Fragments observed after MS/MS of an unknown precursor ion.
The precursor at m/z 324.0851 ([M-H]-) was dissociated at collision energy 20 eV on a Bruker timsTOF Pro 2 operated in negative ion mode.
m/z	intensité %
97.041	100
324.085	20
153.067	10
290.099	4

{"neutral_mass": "325.0919", "precursor_ion": "C14H18N3O2S2-", "fragments": "153.067 C7H9N2O2-; 97.041 C4H5N2O-", "formula": "C14H19N3O2S2", "smiles": "Cc1cc(NC(=O)C(C)SCc2csc(C(C)C)n2)on1", "name": "N-(3-methyl-1,2-oxazol-5-yl)-2-({[2-(propan-2-yl)-1,3-thiazol-4-yl]methyl}sulfanyl)propanamide"}
